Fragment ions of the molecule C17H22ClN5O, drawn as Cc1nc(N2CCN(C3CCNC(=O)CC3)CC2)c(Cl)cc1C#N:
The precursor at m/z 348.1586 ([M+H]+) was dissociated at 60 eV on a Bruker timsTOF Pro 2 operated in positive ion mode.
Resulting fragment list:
m/z (Th),Abund,Annotation
83.049,9.0,C5H7O+
84.082,5.6,C5H10N+
94.065,13.0,C6H8N+
112.076,62.0,C6H10NO+
115.029,4.6,C7H3N2+
123.996,8.9,C6H3ClN+
151.006,20.3,C7H4ClN2+
158.072,10.0,C9H8N3+
167.038,29.6,C8H8ClN2+
168.033,12.7,C7H7ClN3+
194.048,100.0,C9H9ClN3+
220.064,10.8,C11H11ClN3+
